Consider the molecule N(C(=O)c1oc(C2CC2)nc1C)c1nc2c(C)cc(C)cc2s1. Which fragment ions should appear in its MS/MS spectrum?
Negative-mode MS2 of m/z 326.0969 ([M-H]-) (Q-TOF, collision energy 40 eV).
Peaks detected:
81.0345   27
94.0661   5
122.0609   100
150.0377   9
162.0383   63
176.0409   4
177.0493   73
178.0331   10
201.0482   7
203.0647   3
254.0767   10
255.0838   7
257.0715   14
283.0754   3
298.1017   3
326.0981   49
CCS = 187.8
